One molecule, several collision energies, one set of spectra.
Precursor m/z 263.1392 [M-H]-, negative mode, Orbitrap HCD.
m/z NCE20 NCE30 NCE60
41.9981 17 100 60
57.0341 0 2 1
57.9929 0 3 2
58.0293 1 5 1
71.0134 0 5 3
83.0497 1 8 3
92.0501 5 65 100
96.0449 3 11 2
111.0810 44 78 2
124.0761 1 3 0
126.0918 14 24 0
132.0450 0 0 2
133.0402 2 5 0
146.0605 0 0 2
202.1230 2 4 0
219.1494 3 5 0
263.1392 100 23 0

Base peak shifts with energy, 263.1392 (C14H19N2O3-) first, then 92.0501 (C6H6N-) at the top of the ramp.
FORMULA: C14H20N2O3
SMILES: C(CCCCCC(=O)NO)C(=O)Nc1ccccc1
NAME: Vorinostat
